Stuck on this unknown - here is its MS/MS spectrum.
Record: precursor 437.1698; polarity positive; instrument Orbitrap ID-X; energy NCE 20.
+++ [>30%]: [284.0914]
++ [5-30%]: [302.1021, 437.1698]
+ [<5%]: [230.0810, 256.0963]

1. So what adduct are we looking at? [M+H]+
2. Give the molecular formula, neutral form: C24H24N2O6
3. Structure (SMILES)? COc1ccc(NC(=O)c2cccc(C(=O)Nc3ccc(OC)cc3OC)c2)c(OC)c1
